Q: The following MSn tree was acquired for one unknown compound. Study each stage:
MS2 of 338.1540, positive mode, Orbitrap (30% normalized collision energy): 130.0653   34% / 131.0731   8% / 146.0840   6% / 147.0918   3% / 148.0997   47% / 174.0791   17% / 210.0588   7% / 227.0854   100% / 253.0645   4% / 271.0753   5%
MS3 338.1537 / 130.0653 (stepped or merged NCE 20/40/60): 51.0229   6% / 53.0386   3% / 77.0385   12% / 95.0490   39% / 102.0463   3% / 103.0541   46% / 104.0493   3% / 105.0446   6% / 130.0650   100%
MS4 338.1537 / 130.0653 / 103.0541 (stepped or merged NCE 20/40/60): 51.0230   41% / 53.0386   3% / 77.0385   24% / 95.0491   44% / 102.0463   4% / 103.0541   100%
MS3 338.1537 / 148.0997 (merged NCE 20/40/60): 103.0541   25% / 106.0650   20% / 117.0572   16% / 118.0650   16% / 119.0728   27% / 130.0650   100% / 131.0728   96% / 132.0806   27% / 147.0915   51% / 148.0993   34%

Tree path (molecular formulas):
C16H24N3O3S+, minus C7H16N2O3S gives C9H8N+, minus CHN gives C8H7+
C16H24N3O3S+, minus C7H12NO3S gives C9H12N2+
Q: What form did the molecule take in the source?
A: [M+H]+
Q: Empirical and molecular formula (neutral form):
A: C16H23N3O3S
Q: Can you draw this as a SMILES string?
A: CS(=O)(=O)Nc1cccc2c1CCN(C(=O)NCC1CCC1)C2
Q: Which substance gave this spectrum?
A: N-(cyclobutylmethyl)-5-methanesulfonamido-1,2,3,4-tetrahydroisoquinoline-2-carboxamide
